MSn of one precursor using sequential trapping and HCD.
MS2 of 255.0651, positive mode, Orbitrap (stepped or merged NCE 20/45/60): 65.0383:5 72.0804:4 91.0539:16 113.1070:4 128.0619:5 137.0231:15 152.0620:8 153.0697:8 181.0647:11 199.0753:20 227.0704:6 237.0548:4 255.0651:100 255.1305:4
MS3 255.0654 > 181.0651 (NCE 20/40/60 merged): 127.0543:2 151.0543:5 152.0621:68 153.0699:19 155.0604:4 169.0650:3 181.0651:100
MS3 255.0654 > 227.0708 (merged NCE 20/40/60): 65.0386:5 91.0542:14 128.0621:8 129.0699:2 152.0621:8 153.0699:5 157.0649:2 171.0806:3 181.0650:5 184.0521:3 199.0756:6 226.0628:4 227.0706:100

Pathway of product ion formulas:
C15H11O4+ -(CO)-> C14H11O3+
adduct: [M+H]+
formula: C15H10O4
class: Isoflav-2-enes
np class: Shikimates and Phenylpropanoids / Isoflavonoids
smiles: O=c1c(-c2ccc(O)cc2)coc2cc(O)ccc12
name: daidzein
reported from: Glycine max, Trifolium pratense, Pueraria montana, Cullen corylifolium and 59 more
